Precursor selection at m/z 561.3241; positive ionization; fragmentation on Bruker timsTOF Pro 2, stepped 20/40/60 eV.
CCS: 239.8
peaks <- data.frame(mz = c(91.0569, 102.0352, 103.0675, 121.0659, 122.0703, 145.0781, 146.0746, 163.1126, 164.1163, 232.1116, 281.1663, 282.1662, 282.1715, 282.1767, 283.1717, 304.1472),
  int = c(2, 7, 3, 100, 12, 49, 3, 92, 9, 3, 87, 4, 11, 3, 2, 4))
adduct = [2M+H]+
neutral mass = 280.1587
precursor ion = C30H43F2N4O4+
fragments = 281.1663 C15H22FN2O2+; 145.0781 C6H10FN2O+; 102.0352 C4H5FNO+
formula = C15H21FN2O2
rdbe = 6
groups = urea, benzene ring
smiles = CC(C)Oc1ccc(C(C)NC(=O)N2CC(F)C2)cc1
